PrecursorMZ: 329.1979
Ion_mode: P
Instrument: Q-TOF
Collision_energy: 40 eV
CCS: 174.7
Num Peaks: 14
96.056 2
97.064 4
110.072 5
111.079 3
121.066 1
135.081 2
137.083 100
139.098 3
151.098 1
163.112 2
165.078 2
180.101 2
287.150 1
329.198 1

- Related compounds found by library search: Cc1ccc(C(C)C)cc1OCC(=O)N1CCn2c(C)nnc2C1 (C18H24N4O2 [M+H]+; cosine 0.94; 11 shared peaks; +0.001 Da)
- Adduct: [M+H]+
- Neutral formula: C18H24N4O2
- Assigned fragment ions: 139.098 C6H11N4+; 137.083 C6H9N4+; 110.072 C5H8N3+
- Notes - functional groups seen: amide; benzene ring
- Annotation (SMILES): Cc1ccc(C(C)C)c(OCC(=O)N2CCn3c(C)nnc3C2)c1
